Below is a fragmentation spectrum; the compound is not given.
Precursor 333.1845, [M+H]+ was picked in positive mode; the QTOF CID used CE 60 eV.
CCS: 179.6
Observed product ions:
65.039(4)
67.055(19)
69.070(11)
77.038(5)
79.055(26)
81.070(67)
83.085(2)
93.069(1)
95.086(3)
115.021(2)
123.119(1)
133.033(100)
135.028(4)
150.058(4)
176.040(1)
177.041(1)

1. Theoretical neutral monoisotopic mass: 332.1770
2. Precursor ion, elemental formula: C15H29N2O4S+
3. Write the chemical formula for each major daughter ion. 133.033 C5H9O2S+, 81.070 C6H9+, 79.055 C6H7+
4. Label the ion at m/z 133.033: C5H9O2S+
5. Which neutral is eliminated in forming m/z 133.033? C10H20N2O2
6. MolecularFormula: C15H28N2O4S
7. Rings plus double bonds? 3
8. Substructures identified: sulfone; alcohol; urea
9. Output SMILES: C(NC(=O)NC(C)(CO)C1CCCCC1)C1CCS(=O)(=O)C1
10. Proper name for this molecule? 1-(2-cyclohexyl-1-hydroxypropan-2-yl)-3-[(1,1-dioxo-1lambda6-thiolan-3-yl)methyl]urea
